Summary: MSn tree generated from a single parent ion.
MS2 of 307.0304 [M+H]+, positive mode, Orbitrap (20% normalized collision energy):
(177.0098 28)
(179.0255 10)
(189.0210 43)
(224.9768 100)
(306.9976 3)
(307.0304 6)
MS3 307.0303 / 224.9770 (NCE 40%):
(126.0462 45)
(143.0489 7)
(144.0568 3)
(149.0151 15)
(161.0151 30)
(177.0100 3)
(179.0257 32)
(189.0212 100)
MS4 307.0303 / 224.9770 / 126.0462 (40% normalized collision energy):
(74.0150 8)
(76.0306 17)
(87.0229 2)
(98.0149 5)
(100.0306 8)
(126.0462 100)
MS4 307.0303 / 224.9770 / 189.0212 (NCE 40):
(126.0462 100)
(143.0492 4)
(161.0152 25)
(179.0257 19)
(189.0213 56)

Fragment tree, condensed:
C14H12ClN2O2S+, minus C4H6N2 gives C10H6ClO2S+, minus ClO2S gives C10H6+
Q: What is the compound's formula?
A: C14H11ClN2O2S
Q: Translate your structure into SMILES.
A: Cc1ccn(S(=O)(=O)c2ccc(Cl)c3ccccc23)n1
